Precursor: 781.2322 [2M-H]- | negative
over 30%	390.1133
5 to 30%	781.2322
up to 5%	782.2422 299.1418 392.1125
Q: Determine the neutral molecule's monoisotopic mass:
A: 391.1202
Q: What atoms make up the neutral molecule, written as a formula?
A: C18H21N3O5S
Q: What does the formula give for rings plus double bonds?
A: 10
Q: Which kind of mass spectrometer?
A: Bruker timsTOF Pro 2
Q: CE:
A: 20 eV
Q: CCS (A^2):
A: 260.8
